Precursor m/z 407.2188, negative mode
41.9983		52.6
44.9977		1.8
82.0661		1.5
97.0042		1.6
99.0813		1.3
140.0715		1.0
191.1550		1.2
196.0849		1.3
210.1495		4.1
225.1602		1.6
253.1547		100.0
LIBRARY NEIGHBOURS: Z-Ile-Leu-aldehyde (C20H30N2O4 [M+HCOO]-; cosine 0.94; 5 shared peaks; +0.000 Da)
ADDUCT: [M+HCOO]-
CANDIDATE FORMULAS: C20H30N2O4 (+0.1 ppm), C10H28F2N8O4 (+1.2 ppm), C13H30N8O2S (-1.8 ppm), C15H31ClN6O2 (+2.5 ppm); 18 CHNOPSFCl formulas within 5 ppm
FORMULA: C20H30N2O4
FRAGMENTS: 253.1547 C13H21N2O3-, 210.1495 C12H20NO2-, 41.9983 CNO-
SMILES: CCCCC(C=O)NC(=O)C(CC(C)C)NC(=O)OCc1ccccc1
NAME: calpeptin
INSTRUMENT: Orbitrap ID-X, MSn scans merged into one pseudo-MS2
COLLISION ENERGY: stepped or merged NCE 15/20/40/60
